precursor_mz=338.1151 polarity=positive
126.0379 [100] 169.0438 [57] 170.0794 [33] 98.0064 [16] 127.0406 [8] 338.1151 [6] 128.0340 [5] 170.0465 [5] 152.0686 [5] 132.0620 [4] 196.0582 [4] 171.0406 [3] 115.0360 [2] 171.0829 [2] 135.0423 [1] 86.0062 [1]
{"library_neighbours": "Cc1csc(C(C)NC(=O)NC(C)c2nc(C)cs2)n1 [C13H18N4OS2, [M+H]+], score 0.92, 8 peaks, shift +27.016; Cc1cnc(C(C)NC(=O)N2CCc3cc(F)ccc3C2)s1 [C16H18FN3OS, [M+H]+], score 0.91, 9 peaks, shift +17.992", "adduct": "[M+H]+", "neutral_mass": "337.1072", "formula": "C13H18F3N3O2S", "groups": "alcohol; urea; piperidine; thiazole; trifluoromethyl", "smiles": "CCC(NC(=O)N1CCC(O)(C(F)(F)F)CC1)c1nccs1", "instrument": "Bruker timsTOF Pro 2", "collision_energy": "stepped 20/40/60 eV", "ccs": "172.4"}
